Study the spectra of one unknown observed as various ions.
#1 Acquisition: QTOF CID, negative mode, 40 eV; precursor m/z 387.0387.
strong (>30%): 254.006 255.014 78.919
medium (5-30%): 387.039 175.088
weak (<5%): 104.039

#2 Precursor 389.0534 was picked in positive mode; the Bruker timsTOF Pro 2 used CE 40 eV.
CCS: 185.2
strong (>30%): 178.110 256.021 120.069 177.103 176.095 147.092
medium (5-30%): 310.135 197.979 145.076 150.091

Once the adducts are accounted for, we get 388.0460 from 387.0387 as [M-H]-, 388.0461 from 389.0534 as [M+H]+.
What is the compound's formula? C15H21BrN2O3S. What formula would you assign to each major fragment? from the [M+H]+ precursor, 256.021 C10H13BrN2O+, 178.110 C10H14N2O+, 177.103 C10H13N2O+, 176.095 C10H12N2O+, 147.092 C9H11N2+. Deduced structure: c1(NS(=O)(=O)CCCC=C)cc(N2CCOCC2)ccc1Br.
